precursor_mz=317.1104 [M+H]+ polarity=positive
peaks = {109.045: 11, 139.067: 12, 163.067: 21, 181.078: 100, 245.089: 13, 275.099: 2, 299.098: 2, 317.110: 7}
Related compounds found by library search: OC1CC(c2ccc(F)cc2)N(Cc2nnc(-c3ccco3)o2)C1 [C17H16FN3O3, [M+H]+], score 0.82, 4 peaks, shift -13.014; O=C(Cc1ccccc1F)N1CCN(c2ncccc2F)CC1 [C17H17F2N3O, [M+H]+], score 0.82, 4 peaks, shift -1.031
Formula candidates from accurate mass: C17H14F2N2O2 (+2.5 ppm), C12H20F3O4P (-6.3 ppm), C12H23ClFO4P (+7.8 ppm), C14H18F2N2O2S (-8.2 ppm); 60 CHNOPSFCl formulas within 10 ppm
Based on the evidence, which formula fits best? C17H14F2N2O2
Any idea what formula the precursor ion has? C17H15F2N2O2+
Indicative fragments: 109.045 = fluorobenzyl
Structure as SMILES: O=C1CCN(C(=O)Cc2cccc(F)c2)c2ccc(F)cc2N1
Structure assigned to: 8-fluoro-5-[2-(3-fluorophenyl)acetyl]-2,3,4,5-tetrahydro-1H-1,5-benzodiazepin-2-one
Instrument: Bruker timsTOF Pro 2
Which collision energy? 20 eV
Collision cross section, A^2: 170.8
